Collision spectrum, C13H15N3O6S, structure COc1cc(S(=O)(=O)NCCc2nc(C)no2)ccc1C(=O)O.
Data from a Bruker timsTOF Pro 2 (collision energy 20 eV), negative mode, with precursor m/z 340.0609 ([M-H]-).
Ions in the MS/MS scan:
```
	97.041[21] = C4H5N2O-
	171.012[56] = C7H7O3S-
	186.023[8] = C7H8NO3S-
	198.023[100] = C8H8NO3S-
	230.013[35] = C8H8NO5S-
	242.013[60] = C9H8NO5S-
	340.061[28] = C13H14N3O6S-
```
